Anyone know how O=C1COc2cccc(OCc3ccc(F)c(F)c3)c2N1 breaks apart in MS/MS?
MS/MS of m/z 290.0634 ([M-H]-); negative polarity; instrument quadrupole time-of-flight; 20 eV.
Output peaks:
Dominant, > 30 %	163.0272
Intermediate, 5–30 %	134.0247	162.0199	290.0638
